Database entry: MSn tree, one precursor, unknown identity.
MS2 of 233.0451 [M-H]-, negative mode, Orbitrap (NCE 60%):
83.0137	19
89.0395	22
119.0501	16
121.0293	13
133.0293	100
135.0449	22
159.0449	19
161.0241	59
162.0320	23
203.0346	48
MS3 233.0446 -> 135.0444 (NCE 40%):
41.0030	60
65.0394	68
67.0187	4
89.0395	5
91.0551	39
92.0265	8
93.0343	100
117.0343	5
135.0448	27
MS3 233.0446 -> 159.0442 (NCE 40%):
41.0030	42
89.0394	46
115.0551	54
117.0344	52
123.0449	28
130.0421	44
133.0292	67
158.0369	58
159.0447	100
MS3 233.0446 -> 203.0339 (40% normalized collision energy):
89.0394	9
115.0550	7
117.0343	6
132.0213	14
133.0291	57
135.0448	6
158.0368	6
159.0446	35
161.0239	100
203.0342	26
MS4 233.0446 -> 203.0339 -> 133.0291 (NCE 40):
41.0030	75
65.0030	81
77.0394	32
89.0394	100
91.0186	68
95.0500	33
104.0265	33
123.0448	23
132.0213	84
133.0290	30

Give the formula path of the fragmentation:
C12H9O5- -(C4H2O3)-> C8H7O2-
C12H9O5- -(C2H2O3)-> C10H7O2-
C12H9O5- -(CH2O)-> C11H7O4- -(C3H2O2)-> C8H5O2-
Formula	C12H10O5
Class	Hydroxycoumarins
Smiles	CC(=O)c1cc2c(CO)cc(O)cc2oc1=O
Name	Armillarisin A
